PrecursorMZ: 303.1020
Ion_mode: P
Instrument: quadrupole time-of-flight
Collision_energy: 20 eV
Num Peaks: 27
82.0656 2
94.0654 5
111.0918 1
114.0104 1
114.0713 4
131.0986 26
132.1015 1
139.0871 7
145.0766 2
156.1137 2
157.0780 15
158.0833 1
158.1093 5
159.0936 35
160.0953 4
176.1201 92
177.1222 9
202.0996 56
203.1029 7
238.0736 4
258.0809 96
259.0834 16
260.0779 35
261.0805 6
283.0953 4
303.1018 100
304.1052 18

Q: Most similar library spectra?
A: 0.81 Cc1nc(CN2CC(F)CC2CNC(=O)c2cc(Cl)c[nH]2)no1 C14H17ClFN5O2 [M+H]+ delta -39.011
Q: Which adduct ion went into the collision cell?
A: [M+H]+
Q: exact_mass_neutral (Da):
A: 302.0946
Q: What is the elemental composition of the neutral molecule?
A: C12H16ClFN4O2
Q: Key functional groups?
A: amide, tertiary amine, pyrrolidine, aryl chloride
Q: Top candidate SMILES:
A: c1[nH]c(C(=O)NCC2CC(F)CN2CC(N)=O)cc1Cl
Q: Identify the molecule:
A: N-{[(2S,4S)-1-(carbamoylmethyl)-4-fluoropyrrolidin-2-yl]methyl}-4-chloro-1H-pyrrole-2-carboxamide
